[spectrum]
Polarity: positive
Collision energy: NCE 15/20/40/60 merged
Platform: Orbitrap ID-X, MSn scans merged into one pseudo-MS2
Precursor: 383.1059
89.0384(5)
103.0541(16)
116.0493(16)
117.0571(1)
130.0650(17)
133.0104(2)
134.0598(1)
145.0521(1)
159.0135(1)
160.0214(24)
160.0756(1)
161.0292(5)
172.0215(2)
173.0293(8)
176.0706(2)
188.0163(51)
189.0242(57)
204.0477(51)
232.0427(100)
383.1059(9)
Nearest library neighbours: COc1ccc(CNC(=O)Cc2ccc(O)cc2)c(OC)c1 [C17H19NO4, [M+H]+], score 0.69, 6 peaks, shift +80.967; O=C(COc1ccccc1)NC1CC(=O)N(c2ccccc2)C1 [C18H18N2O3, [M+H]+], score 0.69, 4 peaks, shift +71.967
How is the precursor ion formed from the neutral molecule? [M+H]+
Which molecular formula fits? C20H18N2O4S
Which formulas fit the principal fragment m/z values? 232.0427 C12H10NO2S+, 204.0477 C11H10NOS+, 189.0242 C10H7NOS+, 188.0163 C10H6NOS+, 160.0214 C9H6NS+
Molecular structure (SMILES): c1(SCC(=O)Nc2ccc3c(c2)OCCO3)nccc2c(OC)cccc12
